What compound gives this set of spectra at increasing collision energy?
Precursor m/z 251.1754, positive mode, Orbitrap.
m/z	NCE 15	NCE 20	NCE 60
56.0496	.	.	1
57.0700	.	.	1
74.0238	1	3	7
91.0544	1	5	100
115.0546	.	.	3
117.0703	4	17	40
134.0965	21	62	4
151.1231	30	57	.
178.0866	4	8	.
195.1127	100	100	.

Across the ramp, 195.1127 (C10H15N2O2+) is the base peak at the low end and 91.0544 (C7H7+) at the high end.
{"adduct": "[M+H]+", "formula": "C14H22N2O2", "smiles": "c1(CC(N)CNC(=O)OC(C)(C)C)ccccc1"}
